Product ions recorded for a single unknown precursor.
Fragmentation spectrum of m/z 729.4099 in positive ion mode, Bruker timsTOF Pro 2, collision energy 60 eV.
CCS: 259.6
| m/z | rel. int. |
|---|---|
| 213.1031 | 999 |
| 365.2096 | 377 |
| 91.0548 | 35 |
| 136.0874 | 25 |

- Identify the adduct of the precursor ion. [2M+H]+
- Monoisotopic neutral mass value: 364.2012
- Ion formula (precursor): C40H49N12O2+
- Fragmentation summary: 365.2096 C20H25N6O+; 213.1031 C13H13N2O+; 91.0548 C7H7+
- Calculated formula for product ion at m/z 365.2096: C20H25N6O+
- Fingerprint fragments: 91.0548 = benzyl/tropylium
- What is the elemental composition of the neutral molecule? C20H24N6O
- What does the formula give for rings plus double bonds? 12
- Which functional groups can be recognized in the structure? amide; benzene ring; pyrazole
- Output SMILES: CCc1c(C(=O)NCc2nnc3n2CCCC3)cnn1Cc1ccccc1
